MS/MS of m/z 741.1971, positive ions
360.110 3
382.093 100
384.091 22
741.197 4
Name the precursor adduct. [2M+Na]+. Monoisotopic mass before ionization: 359.1037. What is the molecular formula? C18H18ClN3O3. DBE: 11. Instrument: Bruker timsTOF Pro 2. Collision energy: 20 eV. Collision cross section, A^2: 257.8.
